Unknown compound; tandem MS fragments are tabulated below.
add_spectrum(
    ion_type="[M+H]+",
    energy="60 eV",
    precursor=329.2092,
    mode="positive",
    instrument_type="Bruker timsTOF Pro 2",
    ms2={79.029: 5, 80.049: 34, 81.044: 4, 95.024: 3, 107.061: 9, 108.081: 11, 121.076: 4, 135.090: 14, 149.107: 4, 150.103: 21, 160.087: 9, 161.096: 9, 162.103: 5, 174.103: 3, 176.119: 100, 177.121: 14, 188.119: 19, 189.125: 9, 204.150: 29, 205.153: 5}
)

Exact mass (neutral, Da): 328.2012. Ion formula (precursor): C17H25N6O+. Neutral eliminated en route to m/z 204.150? C5H7N3O. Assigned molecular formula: C17H24N6O. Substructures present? amide, aniline nitrogen, piperidine, pyrazole, pyrimidine. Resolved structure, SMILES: CNC(=O)c1ccn(C2CCCN(c3ccnc(C(C)C)n3)C2)n1. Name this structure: N-methyl-1-{1-[2-(propan-2-yl)pyrimidin-4-yl]piperidin-3-yl}-1H-pyrazole-3-carboxamide.
